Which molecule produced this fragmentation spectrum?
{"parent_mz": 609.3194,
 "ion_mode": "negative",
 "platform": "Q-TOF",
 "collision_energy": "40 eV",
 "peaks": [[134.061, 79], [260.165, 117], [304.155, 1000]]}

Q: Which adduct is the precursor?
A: [2M-H]-
Q: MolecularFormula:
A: C17H23NO4
Q: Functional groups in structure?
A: carboxylic acid, amide, benzene ring
Q: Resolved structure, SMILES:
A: Cc1ccc(C(=O)O)cc1C(=O)NC1CC(OC(C)(C)C)C1
